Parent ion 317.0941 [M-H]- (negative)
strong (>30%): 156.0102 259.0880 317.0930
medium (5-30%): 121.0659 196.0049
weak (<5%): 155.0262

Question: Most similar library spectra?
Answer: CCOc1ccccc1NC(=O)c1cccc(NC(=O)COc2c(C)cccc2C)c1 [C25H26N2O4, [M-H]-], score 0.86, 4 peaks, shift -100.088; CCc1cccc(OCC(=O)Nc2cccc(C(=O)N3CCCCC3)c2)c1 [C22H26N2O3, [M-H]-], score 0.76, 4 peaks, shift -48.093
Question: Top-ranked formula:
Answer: C16H15FN2O4
Question: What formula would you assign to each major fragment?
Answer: 259.0880 C14H12FN2O2-, 196.0049 C8H3FNO4-, 121.0659 C8H9O-
Question: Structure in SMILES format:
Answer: CCc1ccc(OCC(=O)Nc2ccc(F)c([N+](=O)[O-])c2)cc1
Question: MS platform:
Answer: Orbitrap ID-X
Question: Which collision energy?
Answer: 20% (normalized)
